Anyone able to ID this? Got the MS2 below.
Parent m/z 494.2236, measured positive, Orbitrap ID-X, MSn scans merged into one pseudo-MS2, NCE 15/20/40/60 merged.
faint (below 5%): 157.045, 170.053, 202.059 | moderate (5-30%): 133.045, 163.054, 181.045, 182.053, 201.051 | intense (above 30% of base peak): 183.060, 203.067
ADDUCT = [M+H]+
NEUTRAL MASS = 493.2177
PRECURSOR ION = C28H30F2N3O3+
FRAGMENTS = 203.067 C13H9F2+, 183.060 C13H8F+, 163.054 C13H7+
FORMULA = C28H29F2N3O3
RDBE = 15
GROUPS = ester; methoxy; tertiary amine; urea; benzene ring; piperazine; aryl fluoride
SMILES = c1cc(C(c2ccc(F)cc2)N2CCN(C(=O)NC(Cc3ccccc3)C(=O)OC)CC2)ccc1F
